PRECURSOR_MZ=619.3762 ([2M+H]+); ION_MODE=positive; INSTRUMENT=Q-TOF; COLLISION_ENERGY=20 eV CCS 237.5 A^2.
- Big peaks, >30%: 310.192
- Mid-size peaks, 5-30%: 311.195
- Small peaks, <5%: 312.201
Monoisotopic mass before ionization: 309.1841
Chemical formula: C19H23N3O
Annotate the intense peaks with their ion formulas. 310.192 C19H24N3O+
How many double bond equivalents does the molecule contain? 10
